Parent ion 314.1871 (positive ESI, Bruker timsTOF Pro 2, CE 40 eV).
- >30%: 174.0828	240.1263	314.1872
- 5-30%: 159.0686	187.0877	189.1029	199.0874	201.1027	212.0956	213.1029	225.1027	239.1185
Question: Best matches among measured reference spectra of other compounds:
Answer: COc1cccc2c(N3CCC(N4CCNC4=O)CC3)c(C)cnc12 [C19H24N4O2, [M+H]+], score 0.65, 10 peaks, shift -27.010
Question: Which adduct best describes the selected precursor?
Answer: [M+H]+
Question: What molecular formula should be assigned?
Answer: C18H23N3O2
Question: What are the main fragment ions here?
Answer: 240.1263 C15H16N2O+; 239.1185 C15H15N2O+; 189.1029 C11H13N2O+
Question: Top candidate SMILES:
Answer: COc1cccc2c(N3CCCC(CC(N)=O)C3)c(C)cnc12
Question: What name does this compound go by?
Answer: 2-[1-(8-methoxy-3-methylquinolin-4-yl)piperidin-3-yl]acetamide
